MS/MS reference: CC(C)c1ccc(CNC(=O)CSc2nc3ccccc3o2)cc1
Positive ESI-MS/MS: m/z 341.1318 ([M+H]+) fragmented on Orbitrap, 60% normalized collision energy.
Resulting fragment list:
BEGIN PEAKS
91.0539,18
93.0695,5
95.0488,5
105.0695,100
118.0774,8
131.0853,9
133.1010,88
164.0164,10
END PEAKS
